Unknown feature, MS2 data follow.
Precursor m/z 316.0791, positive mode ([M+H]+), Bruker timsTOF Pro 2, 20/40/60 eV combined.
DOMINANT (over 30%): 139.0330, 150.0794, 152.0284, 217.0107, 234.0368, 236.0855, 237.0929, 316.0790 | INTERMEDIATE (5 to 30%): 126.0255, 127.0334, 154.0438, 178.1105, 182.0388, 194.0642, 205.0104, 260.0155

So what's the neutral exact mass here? 315.0711. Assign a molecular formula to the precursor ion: C12H18N3O3S2+. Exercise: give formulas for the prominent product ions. 217.0107 C7H9N2O2S2+, 154.0438 C6H8N3S+, 152.0284 C6H6N3S+, 139.0330 C6H7N2S+, 126.0255 C5H6N2S+. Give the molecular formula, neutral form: C12H17N3O3S2. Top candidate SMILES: CS(=O)(=O)Nc1nc2c(s1)CN(C(=O)CC1CC1)CC2. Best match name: N-[5-(2-cyclopropylacetyl)-4H,5H,6H,7H-[1,3]thiazolo[5,4-c]pyridin-2-yl]methanesulfonamide.
